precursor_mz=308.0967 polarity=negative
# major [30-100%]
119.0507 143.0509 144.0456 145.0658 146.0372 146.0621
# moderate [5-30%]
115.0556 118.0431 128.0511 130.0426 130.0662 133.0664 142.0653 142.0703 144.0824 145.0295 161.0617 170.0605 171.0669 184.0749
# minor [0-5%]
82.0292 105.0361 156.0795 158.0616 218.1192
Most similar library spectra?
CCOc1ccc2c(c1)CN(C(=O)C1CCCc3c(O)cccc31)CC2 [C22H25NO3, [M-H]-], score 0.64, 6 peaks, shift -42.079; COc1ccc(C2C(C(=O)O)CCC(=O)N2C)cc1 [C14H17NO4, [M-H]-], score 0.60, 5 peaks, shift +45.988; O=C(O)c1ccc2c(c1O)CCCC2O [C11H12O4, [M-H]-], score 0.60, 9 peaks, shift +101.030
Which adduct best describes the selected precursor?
[M-H]-
Which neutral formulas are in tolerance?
C9H18F3NO7 (+1.4 ppm), C15H19NO4S (+1.6 ppm), C7H15F4N5O4 (-6.6 ppm); 42 CHNOPSFCl formulas within 10 ppm
Deduce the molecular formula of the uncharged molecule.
C15H19NO4S
Fragment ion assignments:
146.0372 C9H6O2-; 145.0658 C10H9O-; 143.0509 C10H7O-
Elucidated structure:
COc1ccccc1CCC(=O)NC1(C(=O)O)CCSC1
Which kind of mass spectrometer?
Bruker timsTOF Pro 2
Which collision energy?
60 eV
Collision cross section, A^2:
172.7
